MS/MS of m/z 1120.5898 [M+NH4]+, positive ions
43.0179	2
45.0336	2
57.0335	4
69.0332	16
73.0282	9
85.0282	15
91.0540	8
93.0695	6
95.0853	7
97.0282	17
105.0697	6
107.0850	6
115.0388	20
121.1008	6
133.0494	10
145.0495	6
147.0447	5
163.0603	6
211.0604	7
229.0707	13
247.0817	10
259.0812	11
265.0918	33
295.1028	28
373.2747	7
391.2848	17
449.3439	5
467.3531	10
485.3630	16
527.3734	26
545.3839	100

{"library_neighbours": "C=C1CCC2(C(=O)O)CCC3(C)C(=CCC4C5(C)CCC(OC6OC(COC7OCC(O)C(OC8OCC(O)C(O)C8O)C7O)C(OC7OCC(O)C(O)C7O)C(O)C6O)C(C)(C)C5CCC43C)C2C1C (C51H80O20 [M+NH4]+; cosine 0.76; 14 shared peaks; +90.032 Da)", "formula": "C54H86O23", "groups": "ester, alcohol, glycoside, steroid-type tetracycle", "smiles": "C=C(C)C(C)C1OC23CC4(CO2)C(CCC2C5(C)CCC(OC6OCC(O)C(OC7OC(CO)C(O)C(OC8OCC(O)C(O)C8O)C7O)C6OC6OC(CO)C(O)C6O)C(C)(C)C5CCC24C)C3C(C)(O)C1OC(C)=O", "instrument": "Orbitrap ID-X, MSn scans merged into one pseudo-MS2", "collision_energy": "NCE 15/20/40/60 merged"}
